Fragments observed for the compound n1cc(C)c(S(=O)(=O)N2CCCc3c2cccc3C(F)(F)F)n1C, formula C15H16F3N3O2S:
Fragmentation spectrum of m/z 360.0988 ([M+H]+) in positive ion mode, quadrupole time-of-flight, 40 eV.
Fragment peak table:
97.077 : 100 (C5H9N2+)
200.069 : 80 (C10H9F3N+)
161.039 : 66
201.075 : 52
180.063 : 22
96.069 : 20 (C5H8N2+)
268.107 : 14
131.073 : 11 (C9H9N+)
296.137 : 7
95.060 : 7 (C5H7N2+)
163.033 : 5
81.046 : 5
130.066 : 3
68.050 : 3
70.066 : 2
Ion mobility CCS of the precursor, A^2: 170.4
